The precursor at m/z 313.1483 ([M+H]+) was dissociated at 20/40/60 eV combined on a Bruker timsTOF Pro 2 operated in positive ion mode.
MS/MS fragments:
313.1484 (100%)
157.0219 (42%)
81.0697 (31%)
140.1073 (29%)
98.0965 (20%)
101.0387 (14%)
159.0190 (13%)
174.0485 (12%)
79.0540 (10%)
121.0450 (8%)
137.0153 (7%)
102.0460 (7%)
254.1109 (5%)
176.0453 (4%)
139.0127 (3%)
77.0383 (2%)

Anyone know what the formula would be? C16H22ClFN2O. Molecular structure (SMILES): CC(=O)NC1CCC(NCCc2c(F)cccc2Cl)CC1.
